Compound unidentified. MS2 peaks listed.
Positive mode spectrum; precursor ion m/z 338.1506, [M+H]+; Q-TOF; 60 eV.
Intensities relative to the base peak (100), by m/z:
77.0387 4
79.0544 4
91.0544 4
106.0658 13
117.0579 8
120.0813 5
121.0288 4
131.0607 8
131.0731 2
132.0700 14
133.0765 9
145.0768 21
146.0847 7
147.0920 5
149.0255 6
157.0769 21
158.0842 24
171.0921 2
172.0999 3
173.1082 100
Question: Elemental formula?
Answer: C19H19N3O3
Question: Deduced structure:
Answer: C(Cc1nc2cc(C)ccc2n1C)NC(=O)c1ccc(C(=O)O)cc1
